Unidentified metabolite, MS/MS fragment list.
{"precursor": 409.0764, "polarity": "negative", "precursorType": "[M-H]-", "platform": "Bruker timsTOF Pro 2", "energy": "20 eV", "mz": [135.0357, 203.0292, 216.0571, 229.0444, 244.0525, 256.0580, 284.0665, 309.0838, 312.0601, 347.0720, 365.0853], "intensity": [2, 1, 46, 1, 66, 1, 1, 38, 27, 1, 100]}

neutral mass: 410.0827
fragments: 365.0853 C19H11F2N4O2-; 312.0601 C16H8F2N3O2-; 244.0525 C12H7FN3O2-
formula: C20H12F2N4O4
rdbe: 16
smiles: C12(C(=O)O)CCC(=O)N1c1ccc(F)cc1-c1nc(=O)c(-c3ccc(F)cc3)nn12
